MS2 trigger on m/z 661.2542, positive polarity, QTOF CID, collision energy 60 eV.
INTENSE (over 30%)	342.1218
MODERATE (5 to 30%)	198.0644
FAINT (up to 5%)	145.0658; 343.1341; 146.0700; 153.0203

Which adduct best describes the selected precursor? [2M+Na]+
What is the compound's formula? C19H17N3O2
Key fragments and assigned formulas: 342.1218 C19H17N3NaO2+, 198.0644 C9H9N3NaO+, 145.0658 C10H9O+
Functional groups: amide; benzene ring; furan; pyrazole
Resolved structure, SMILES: CC(c1cc2ccccc2o1)N(C)C(=O)c1n[nH]c2ccccc12
